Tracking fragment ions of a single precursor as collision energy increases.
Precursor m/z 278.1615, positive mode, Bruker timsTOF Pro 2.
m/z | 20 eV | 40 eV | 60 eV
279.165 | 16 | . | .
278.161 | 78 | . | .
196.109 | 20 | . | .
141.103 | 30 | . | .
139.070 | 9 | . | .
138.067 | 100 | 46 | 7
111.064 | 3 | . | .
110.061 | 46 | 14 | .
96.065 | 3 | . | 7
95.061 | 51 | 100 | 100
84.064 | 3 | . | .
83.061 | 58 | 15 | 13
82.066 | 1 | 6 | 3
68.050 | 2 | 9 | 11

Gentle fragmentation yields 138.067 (C6H8N3O+) as the main ion, while stronger fragmentation makes 95.061 (C5H7N2+) the main ion.
Adduct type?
[M+H]+
Label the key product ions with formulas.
196.109 C9H14N3O2+; 141.103 C7H13N2O+; 138.067 C6H8N3O+; 110.061 C6H8NO+; 95.061 C5H7N2+; 83.061 C4H7N2+; 68.050 C4H6N+
Assigned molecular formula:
C13H19N5O2
Structure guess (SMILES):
Cc1noc(C)c1CN(C)C(=O)NCc1cnn(C)c1
